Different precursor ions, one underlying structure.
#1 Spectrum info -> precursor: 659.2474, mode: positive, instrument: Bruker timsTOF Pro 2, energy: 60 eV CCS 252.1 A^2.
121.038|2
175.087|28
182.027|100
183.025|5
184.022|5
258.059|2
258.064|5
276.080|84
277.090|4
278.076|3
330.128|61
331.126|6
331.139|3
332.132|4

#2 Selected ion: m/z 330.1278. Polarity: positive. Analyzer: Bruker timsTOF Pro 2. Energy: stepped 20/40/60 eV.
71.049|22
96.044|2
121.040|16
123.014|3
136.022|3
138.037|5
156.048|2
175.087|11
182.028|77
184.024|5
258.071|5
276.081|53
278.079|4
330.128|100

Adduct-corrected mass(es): 329.1201 from 659.2474 as [2M+H]+; 329.1205 from 330.1278 as [M+H]+.
1. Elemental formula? C17H19N3O2S
2. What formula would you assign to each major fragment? from the [2M+H]+ precursor, 278.076 C16H12N3S+; 276.080 C13H14N3O2S+; 182.027 C8H8NO2S+; 175.087 C10H11N2O+
3. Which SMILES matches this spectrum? O=C(c1csc(C2CCCO2)n1)N(CC1CC1)c1cccnc1
